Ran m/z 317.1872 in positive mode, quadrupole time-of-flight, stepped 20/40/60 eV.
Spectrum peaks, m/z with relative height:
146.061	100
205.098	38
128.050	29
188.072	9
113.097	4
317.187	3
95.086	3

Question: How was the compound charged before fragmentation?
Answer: [M+H]+
Question: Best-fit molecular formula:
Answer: C18H24N2O3
Question: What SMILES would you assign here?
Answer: C1COCCC1(CC)NC(=O)CC1CC(=O)Nc2ccccc21
